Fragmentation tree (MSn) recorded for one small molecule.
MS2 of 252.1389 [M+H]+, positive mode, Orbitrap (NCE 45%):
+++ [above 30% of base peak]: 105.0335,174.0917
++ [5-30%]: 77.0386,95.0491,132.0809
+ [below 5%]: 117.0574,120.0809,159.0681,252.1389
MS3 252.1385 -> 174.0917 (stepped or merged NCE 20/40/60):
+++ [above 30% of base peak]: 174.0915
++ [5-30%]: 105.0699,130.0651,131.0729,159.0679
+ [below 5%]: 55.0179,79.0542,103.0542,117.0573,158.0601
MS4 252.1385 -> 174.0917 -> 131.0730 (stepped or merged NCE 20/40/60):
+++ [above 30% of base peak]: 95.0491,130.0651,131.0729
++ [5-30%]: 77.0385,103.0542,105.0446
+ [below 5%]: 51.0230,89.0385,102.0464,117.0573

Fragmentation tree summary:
C17H18NO+ -(C6H6)-> C11H12NO+ -(C2H3O)-> C9H9N+
Question: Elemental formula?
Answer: C17H17NO
Question: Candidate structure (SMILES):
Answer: Cc1ccc(C)c(NC=CC(=O)c2ccccc2)c1
